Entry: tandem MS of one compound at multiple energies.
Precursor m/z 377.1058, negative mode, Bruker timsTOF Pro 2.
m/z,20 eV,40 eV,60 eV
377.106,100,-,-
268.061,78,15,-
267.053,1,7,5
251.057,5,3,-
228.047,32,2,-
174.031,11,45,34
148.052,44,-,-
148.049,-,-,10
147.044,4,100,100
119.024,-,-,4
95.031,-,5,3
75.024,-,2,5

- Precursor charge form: [M-H]-
- Which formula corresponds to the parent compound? C20H15FN4O3
- SMILES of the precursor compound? O=C(Nc1ccc2[nH]c(=O)[nH]c2c1)c1cccnc1OCc1ccccc1F
- Any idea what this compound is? 2-[(2-fluorophenyl)methoxy]-N-(2-oxo-2,3-dihydro-1H-1,3-benzodiazol-5-yl)pyridine-3-carboxamide
